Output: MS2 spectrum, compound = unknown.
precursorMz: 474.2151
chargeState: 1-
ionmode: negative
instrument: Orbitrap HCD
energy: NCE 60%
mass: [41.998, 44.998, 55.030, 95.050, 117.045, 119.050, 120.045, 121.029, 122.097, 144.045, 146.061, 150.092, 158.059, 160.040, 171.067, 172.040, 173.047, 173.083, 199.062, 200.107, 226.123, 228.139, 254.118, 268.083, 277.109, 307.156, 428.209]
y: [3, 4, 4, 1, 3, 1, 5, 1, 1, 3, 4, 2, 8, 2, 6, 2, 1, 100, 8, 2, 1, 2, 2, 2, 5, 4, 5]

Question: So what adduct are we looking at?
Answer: [M+HCOO]-
Question: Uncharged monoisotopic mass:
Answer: 429.2165
Question: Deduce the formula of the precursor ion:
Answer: C26H28N5O4-
Question: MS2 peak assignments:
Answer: 199.062 C10H7N4O-; 173.083 C9H9N4-; 171.067 C9H7N4-; 158.059 C8H6N4-; 120.045 C7H6NO-
Question: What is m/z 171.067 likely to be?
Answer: C9H7N4-
Question: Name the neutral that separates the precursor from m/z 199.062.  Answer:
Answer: C16H21NO3
Question: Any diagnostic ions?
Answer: 41.998 = cyanate
Question: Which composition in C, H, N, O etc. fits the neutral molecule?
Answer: C25H27N5O2
Question: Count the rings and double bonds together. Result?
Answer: 15
Question: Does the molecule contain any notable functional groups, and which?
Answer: amide; benzene ring; pyrrolidine
Question: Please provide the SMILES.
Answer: Cn1cnnc1-c1cccc(NC(=O)C2CC3CCCCC3N2C(=O)c2ccccc2)c1
